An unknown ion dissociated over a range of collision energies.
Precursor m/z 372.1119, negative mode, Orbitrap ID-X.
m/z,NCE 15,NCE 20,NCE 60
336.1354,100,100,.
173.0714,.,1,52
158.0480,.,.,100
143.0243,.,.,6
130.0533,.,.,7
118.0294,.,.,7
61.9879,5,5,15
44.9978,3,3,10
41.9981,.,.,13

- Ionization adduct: [M+Cl]-
- Peak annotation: 336.1354 C19H18N3O3-; 173.0714 C10H9N2O-; 41.9981 CNO-
- Based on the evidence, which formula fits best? C19H19N3O3
- Translate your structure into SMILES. N(C(=O)c1cc(-c2cccc(OC)c2)n[nH]1)c1cc(CO)ccc1C
